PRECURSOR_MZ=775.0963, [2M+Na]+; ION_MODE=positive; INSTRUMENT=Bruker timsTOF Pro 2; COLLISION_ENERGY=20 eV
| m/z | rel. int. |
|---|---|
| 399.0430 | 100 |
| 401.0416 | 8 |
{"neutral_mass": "376.0529", "formula": "C17H13FN2O5S"}
